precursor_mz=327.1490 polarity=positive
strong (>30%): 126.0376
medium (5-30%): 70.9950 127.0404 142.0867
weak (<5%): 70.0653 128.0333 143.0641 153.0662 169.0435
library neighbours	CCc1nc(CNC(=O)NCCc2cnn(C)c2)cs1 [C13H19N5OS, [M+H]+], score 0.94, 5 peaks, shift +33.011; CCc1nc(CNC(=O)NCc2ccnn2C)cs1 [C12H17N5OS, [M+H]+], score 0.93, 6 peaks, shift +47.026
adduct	[M+H]+
formula	C14H22N4O3S
precursor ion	C14H23N4O3S+
fragments	153.0662 C7H9N2O2+, 143.0641 C6H11N2S+, 142.0867 C7H12NO2+, 128.0333 C5H6NO3+, 126.0376 C6H8NS+
smiles	CCc1nc(CNC(=O)NC2CCCN(C(=O)OC)C2)cs1
name	methyl 3-({[(2-ethyl-1,3-thiazol-4-yl)methyl]carbamoyl}amino)piperidine-1-carboxylate
instrument	Bruker timsTOF Pro 2
collision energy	40 eV
ccs	170.1
